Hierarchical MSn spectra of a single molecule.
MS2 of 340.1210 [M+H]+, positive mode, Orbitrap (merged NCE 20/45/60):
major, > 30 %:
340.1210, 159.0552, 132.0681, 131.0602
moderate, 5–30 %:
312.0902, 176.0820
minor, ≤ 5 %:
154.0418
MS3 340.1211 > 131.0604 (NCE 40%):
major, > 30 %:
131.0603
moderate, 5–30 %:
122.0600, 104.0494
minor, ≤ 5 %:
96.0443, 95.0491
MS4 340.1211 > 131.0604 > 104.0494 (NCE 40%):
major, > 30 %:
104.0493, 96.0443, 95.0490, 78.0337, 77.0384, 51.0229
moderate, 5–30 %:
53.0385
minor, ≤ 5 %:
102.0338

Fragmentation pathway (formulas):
C19H19ClN3O+ -(C11H12ClNO)-> C8H7N2+ -(CHN)-> C7H6N+
{"formula": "C19H18ClN3O", "name": "N-[1-(4-chlorophenyl)cyclobutyl]-2-{1H-pyrrolo[2,3-b]pyridin-3-yl}acetamide", "smiles": "c1(CC(=O)NC2(c3ccc(Cl)cc3)CCC2)c[nH]c2ncccc12"}
